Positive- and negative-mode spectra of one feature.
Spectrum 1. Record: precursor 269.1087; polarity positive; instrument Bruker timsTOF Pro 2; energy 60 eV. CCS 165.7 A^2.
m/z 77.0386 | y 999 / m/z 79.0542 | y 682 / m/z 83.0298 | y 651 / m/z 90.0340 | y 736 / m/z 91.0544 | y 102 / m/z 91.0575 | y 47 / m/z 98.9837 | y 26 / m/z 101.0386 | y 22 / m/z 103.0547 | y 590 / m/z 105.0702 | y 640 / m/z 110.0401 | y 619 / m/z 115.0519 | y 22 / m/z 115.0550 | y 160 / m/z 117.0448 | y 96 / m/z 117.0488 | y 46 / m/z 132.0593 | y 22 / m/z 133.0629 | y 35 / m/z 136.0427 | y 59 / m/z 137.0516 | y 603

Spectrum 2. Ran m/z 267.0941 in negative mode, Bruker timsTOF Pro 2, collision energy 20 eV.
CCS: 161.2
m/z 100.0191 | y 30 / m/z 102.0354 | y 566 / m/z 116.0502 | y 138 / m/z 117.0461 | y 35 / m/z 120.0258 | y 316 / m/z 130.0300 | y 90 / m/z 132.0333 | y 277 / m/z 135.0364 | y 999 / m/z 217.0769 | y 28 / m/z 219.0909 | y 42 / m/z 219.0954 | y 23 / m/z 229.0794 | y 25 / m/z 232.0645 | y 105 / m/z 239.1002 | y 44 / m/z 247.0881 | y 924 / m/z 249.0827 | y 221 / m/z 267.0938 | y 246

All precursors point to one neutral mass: 268.1014 from 269.1087 as [M+H]+; 268.1014 from 267.0941 as [M-H]-.
{"formula": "C16H13FN2O", "fragments": "from the [M+H]+ precursor, 110.0401 C6H5FN+, 105.0702 C8H9+, 90.0340 C6H4N+, 79.0542 C6H7+, 77.0386 C6H5+", "smiles": "N#Cc1ccc(NC2c3ccccc3CC2O)c(F)c1"}
